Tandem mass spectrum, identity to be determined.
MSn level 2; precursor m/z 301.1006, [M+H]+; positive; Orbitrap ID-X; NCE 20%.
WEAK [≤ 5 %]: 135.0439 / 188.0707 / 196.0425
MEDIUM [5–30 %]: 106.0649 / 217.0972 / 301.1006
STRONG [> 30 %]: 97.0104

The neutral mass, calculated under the [M+H]+ assumption, is 301.1006 - 1.0073 = 300.0933 Da.
22 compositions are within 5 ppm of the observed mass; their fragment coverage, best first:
C7H18FN6O2PS -0.1 ppm, 100%
C16H16N2O2S +0.2 ppm, 100%
C13H17FN2O3S -3.6 ppm, 100%
Fragment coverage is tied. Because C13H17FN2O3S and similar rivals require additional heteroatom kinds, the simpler C16H16N2O2S is chosen (+0.2 ppm; RDBE 10).
Can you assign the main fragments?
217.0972 C12H13N2O2+, loss of C4H4S
106.0649 C7H8N+, loss of C9H9NO2S
97.0104 C5H5S+, loss of C11H12N2O2
Candidate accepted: O=C(NCc1cccs1)C1CC(=O)N(c2ccccc2)C1, C16H16N2O2S.
